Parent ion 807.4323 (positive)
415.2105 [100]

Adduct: [2M+Na]+
Formula: C23H28N4O2
Fragments: 415.2105 C23H28N4NaO2+
Instrument: Bruker timsTOF Pro 2
Collision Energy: 20/40/60 eV combined
Ccs: 276.4
